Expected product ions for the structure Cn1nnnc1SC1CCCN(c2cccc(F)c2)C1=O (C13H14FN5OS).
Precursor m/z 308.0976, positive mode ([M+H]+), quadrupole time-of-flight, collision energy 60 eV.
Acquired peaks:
strong (>30%): 85.0109 [C4H5S+] 95.0296 [C6H4F+] 96.0365 [C6H5F+] 122.0404 [C7H5FN+] 124.0561 [C7H7FN+] 127.0016 162.0718 [C10H9FN+] 196.0595 [C10H11FNS+]
CCS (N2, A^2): 166.7
